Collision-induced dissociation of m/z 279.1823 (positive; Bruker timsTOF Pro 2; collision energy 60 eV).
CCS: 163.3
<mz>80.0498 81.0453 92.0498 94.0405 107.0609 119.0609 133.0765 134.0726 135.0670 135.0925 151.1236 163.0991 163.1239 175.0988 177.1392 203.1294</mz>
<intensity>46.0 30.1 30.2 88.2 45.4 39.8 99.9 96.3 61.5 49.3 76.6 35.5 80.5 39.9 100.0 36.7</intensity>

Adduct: [M+H]+
Formula: C14H22N4O2
Fragments: 203.1294 C11H15N4+; 175.0988 C9H11N4+; 163.0991 C8H11N4+; 134.0726 C7H8N3+; 133.0765 C8H9N2+; 119.0609 C7H7N2+; 94.0405 C4H4N3+; 80.0498 C5H6N+
Smiles: CCN1C(C)CN(c2ccnc(C(=O)OC)n2)CC1C
